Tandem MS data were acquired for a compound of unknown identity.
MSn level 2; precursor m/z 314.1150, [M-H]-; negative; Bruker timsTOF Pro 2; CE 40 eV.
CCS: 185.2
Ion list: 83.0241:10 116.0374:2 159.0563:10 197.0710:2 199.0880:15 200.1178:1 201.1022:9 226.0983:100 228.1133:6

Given [M-H]-, one obtains M = 314.1150 + 1.0073 = 315.1223 Da.
Against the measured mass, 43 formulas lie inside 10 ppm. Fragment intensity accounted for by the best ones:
C9H17N9O2S -1.0 ppm, 100%
C16H17N3O4 +1.2 ppm, 100%
C16H18ClN5 -8.9 ppm, 100%
Fragment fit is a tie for C16H17N3O4 and C16H18ClN5. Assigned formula C16H17N3O4 (+1.2 ppm, RDBE 10).
Interpretation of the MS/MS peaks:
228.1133 C13H14N3O-, loss of C3H2O3
226.0983 C13H12N3O-, loss of C3H4O3
159.0563 C9H7N2O-, loss of C7H9NO3
83.0241 C3H3N2O-, loss of C13H13NO3
Substructure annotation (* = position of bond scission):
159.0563 *c1cccc(-c2noc(C)n2)c1
83.0241 *c1noc(C)n1
Our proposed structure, Cc1nc(-c2cccc(C(=O)N3CCCCC3C(=O)O)c2)no1, matches the formula C16H17N3O4.
